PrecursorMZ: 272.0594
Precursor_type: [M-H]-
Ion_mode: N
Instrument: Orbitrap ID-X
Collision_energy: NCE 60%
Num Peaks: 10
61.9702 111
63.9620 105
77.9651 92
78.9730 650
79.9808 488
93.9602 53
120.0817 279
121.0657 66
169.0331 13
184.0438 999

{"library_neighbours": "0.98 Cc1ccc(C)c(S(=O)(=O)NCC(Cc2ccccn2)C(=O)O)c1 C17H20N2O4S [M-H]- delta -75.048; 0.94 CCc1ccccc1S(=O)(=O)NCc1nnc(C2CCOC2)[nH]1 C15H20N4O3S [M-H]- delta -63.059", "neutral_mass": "273.0671", "formula": "C11H15NO5S", "fragments": "184.0438 C8H10NO2S-; 79.9808 H2NO2S-; 78.9730 HNO2S-; 63.9620 O2S-; 61.9702 NOS-", "smiles": "C(NS(=O)(=O)c1ccc(C)cc1C)C(O)C(=O)O"}
